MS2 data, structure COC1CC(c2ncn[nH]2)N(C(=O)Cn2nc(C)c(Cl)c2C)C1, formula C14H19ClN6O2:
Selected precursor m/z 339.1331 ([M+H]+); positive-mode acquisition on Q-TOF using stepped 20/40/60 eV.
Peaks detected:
```text
100.077 8 [C5H10NO+]
116.027 8
143.038 98 [C6H8ClN2+]
169.109 33 [C7H13N4O+]
171.033 11 [C7H8ClN2O+]
209.104 25 [C9H13N4O2+]
244.086 11 [C10H15ClN3O2+]
339.134 100 [C14H20ClN6O2+]
```
